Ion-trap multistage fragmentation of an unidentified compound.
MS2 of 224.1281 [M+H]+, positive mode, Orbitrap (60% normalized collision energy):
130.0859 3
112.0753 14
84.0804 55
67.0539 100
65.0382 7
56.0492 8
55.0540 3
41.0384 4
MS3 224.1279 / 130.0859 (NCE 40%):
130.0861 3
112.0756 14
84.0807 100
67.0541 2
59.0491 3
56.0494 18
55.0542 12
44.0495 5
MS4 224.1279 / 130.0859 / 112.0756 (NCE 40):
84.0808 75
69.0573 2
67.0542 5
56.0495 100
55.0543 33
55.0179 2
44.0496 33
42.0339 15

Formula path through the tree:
C12H18NO3+, minus C6H6O gives C6H12NO2+, minus H2O gives C6H10NO+
Q: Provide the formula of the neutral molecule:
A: C12H17NO3
Q: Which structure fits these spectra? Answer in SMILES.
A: O=C(O)C1CCCN(C(=O)C2CC=CC2)C1
